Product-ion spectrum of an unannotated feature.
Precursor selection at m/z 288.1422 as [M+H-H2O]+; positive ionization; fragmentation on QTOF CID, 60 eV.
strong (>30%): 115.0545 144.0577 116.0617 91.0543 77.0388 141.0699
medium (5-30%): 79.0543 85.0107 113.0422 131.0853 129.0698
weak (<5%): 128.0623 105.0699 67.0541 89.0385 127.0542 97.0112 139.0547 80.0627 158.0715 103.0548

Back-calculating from [M+H-H2O]+, 288.1422 + 17.0033 yields a neutral mass of 305.1455 Da.
The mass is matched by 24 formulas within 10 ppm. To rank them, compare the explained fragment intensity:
C17H23NO2S +1.8 ppm, 100%
C17H20FNO3 +9.1 ppm, 94%
C10H20FN7OS +6.8 ppm, 82%
C8H22F2N5O3P +8.7 ppm, 69%
The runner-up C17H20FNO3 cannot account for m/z 85.0107, which C17H23NO2S explains as C4H5S+.
Selected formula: C17H23NO2S (error +1.8 ppm, RDBE 7).
Assigned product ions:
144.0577 C10H8O+, loss of C7H14NS
116.0617 C9H8+, loss of C8H14NOS
115.0545 C9H7+, loss of C8H15NOS
91.0543 C7H7+, loss of C10H15NOS; benzyl/tropylium
77.0388 C6H5+, loss of C11H17NOS; phenyl
Our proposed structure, Cc1ccccc1C1CC1C(=O)NCC1(O)CCSCC1, matches the formula C17H23NO2S.
